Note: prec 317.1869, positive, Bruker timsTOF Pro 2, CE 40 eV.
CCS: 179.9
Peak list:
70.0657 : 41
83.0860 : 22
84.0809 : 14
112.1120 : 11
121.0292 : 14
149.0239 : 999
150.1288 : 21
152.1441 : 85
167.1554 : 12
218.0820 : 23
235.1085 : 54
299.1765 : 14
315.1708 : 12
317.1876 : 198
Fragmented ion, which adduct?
[M+H]+
Predicted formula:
C18H24N2O3
Suggested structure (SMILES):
C1C(NC(=O)c2cccc3c2OCO3)CCN1CC1CCCC1
